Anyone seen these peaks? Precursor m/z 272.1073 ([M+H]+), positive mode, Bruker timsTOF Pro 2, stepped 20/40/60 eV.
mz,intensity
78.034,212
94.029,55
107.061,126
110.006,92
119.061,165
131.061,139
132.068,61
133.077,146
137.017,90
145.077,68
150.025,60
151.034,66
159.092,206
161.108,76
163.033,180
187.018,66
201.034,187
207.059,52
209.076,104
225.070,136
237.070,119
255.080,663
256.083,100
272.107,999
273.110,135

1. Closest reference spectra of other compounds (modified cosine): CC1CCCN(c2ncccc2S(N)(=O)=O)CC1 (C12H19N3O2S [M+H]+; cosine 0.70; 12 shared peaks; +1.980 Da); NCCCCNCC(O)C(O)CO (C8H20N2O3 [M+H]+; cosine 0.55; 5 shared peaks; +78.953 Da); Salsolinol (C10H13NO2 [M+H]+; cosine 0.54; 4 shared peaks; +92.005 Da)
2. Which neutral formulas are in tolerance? C11H14F5NO (+1.7 ppm), C11H17N3O3S (+3.5 ppm), C9H19F2N3S2 (+4.3 ppm), C11H17F4NS (-6.5 ppm), C13H18ClNO3 (+9.2 ppm); 27 CHNOPSFCl formulas within 10 ppm
3. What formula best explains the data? C11H17N3O3S
4. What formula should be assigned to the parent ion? C11H18N3O3S+
5. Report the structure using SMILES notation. NS(=O)(=O)c1cccnc1N1CCCC(CO)C1
6. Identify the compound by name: 2-[3-(hydroxymethyl)piperidin-1-yl]pyridine-3-sulfonamide
